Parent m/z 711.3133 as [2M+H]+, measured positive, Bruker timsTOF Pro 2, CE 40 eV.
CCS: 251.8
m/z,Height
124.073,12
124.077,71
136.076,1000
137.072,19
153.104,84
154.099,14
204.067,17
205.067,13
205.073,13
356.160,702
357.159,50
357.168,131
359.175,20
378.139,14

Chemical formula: C19H21N3O4
Fragment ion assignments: 356.160 C19H22N3O4+, 153.104 C8H13N2O+, 136.076 C8H10NO+, 124.077 C7H10NO+
Proposed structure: Cc1cc(C)c(CNC(=O)CN2C(=O)C(C)Oc3ccccc32)c(=O)[nH]1
